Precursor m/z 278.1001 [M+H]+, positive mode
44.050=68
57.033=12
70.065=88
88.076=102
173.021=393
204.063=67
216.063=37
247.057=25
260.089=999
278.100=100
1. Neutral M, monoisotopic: 277.0926
2. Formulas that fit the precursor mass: C12H14F3NO3 (+0.9 ppm), C7H15ClF3N5O (+4.0 ppm), C8H16N5O4P (-4.2 ppm); 14 CHNOPSFCl formulas within 5 ppm
3. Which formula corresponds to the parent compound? C12H14F3NO3
4. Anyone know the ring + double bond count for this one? 5
5. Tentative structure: CN(CC(O)CO)C(=O)c1ccc(C(F)F)c(F)c1
6. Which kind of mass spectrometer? Orbitrap ID-X
7. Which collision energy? NCE 20%
